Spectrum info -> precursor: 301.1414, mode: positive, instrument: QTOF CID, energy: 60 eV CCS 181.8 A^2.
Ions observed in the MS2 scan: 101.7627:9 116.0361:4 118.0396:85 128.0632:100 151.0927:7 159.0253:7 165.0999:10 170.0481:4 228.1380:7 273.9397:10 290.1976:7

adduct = [M+H]+
formula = C14H16N6O2
smiles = C1CN(C(=O)c2cnccn2)CCN1c1nccc(OC)n1
name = 4-methoxy-2-[4-(pyrazine-2-carbonyl)piperazin-1-yl]pyrimidine
